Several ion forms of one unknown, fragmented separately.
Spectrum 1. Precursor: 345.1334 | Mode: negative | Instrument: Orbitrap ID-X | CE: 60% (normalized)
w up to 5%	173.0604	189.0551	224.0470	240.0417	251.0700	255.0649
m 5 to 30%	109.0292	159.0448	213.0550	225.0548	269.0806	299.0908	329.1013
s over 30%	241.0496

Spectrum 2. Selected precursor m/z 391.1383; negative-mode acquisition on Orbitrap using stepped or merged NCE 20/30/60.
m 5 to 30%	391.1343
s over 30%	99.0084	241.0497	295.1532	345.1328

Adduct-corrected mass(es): 346.1407 from 345.1334 as [M-H]-; 346.1401 from 391.1383 as [M+HCOO]-.
Q: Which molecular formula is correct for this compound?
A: C19H22O6
Q: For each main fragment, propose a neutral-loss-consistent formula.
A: from the [M+HCOO]- precursor, 345.1328 C19H21O6-, 241.0497 C14H9O4-
Q: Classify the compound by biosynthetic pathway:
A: Shikimates and Phenylpropanoids > Lignans
Q: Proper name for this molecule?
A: Isotaxiresinol
Q: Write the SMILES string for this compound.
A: COc1cc2c(cc1O)C(c1ccc(O)c(O)c1)C(CO)C(CO)C2
Q: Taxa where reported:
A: Taxus wallichiana, Taxus cuspidata and 1 more
